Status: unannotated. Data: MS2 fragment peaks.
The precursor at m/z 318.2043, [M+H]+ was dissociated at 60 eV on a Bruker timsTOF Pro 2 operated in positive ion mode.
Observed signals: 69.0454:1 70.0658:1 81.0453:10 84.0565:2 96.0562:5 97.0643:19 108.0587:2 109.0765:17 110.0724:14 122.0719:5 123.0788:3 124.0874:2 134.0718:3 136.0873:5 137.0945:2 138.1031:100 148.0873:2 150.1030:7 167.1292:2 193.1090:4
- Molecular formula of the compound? C15H23N7O
- Notes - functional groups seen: urea, piperidine, pyrazole
- Can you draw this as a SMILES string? Cn1cnnc1C1CCCN(C(=O)NCCCn2cccn2)C1
